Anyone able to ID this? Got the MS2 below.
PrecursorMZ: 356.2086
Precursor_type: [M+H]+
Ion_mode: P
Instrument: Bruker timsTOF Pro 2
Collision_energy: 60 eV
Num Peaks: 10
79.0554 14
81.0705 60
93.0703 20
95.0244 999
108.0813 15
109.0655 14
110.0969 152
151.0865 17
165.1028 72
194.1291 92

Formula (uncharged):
C19H25N5O2
Structure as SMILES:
Cc1noc(C23CCCC2CN(C(=O)c2ccnn2C2CCCC2)C3)n1
